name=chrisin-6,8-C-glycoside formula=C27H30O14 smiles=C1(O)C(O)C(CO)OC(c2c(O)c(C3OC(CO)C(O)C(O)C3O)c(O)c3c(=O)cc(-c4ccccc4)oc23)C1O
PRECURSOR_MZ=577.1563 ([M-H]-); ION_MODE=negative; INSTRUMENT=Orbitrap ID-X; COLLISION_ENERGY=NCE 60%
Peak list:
<pre>
- 267.0645 [0.11] (C16H11O4-)
- 280.0722 [0.31] (C17H12O4-)
- 281.0799 [1.00] (C17H13O4-)
- 309.0747 [0.38] (C18H13O5-)
- 321.0742 [0.13] (C19H13O5-)
- 337.0691 [0.48] (C19H13O6-)
- 349.0690 [0.13] (C20H13O6-)
- 367.0796 [0.19] (C20H15O7-)
</pre>
